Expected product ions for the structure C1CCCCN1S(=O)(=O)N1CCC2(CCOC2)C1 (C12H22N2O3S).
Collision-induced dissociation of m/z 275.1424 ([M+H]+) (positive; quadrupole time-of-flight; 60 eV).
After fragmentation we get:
84.081;100 C5H10N+
97.065;12 C6H9O+
77.039;8 C6H5+
96.081;7 C6H10N+
82.066;7 C5H8N+
79.055;7 C6H7+
95.049;6 C6H7O+
70.065;5 C4H8N+
94.065;4 C6H8N+
93.057;4 C6H7N+
80.049;3 C5H6N+
67.054;3 C5H7+
69.071;3 C5H9+
81.058;2 C5H7N+
108.081;2 C7H10N+
Collision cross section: 161.6
